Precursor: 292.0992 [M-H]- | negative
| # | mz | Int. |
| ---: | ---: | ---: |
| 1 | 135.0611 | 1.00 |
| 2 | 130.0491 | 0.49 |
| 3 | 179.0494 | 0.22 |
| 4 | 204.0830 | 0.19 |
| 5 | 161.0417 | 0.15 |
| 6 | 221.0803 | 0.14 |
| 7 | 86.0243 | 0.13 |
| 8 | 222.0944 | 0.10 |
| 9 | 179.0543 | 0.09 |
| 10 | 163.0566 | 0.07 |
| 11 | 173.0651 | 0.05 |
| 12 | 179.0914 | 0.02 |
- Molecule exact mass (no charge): 293.1063
- Formula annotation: C15H16FNO4
- Major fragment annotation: 222.0944 C12H13FNO2-; 204.0830 C12H11FNO-; 173.0651 C11H8FN-; 163.0566 C10H8FO-; 161.0417 C10H6FO-; 135.0611 C9H8F-; 130.0491 C5H8NO3-; 86.0243 C3H4NO2-
- What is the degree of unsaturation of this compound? 8
- Canonical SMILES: O=C(O)C1CN(C(=O)C2CC2c2cccc(F)c2)CCO1
- Library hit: 4-[2-(3-fluorophenyl)cyclopropanecarbonyl]morpholine-2-carboxylic acid
- Instrument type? Bruker timsTOF Pro 2
- Collision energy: 40 eV
- CCS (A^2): 168.5
